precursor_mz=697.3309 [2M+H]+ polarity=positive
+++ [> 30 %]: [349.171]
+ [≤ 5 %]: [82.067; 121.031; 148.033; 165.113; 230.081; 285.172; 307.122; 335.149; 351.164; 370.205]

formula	C17H24N4O2S
groups	sulfonamide; benzene ring; piperidine
smiles	CC(C)c1ccccc1S(=O)(=O)N1CCC(c2nncn2C)CC1
instrument	Bruker timsTOF Pro 2
collision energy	60 eV
ccs	250.4
